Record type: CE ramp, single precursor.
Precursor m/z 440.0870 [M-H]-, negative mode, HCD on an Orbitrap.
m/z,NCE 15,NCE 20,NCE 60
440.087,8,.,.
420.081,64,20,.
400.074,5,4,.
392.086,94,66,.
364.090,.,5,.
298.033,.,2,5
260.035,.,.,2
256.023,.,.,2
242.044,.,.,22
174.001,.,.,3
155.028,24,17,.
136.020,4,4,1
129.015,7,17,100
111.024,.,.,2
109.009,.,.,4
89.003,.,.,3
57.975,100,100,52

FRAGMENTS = 420.081 C22H15FN3O3S-
FORMULA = C22H17F2N3O3S
SMILES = Cc1nc2scc(-c3cccc(NC(=O)COc4ccc(F)cc4F)c3)n2c(=O)c1C
